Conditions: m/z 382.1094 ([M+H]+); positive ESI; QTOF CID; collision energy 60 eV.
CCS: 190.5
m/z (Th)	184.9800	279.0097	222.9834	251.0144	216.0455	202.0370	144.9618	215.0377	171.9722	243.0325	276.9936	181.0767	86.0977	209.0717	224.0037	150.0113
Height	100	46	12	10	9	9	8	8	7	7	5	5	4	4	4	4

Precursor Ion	C18H22Cl2N3O2+
Formula	C18H21Cl2N3O2
Groups	amide; alcohol; benzene ring; pyrazole; aryl chloride
Smiles	CCN(CC(C)O)C(=O)c1nn(-c2ccc(Cl)cc2Cl)c2c1CCC2
